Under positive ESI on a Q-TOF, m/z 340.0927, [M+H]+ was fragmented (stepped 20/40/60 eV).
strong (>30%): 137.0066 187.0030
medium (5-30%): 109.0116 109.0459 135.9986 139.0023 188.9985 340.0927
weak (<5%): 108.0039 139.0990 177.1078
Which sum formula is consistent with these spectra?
C15H15F2N3O2S
What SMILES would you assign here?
Cc1noc(C2CCN(C(=O)c3ccc(SC(F)F)cc3)C2)n1
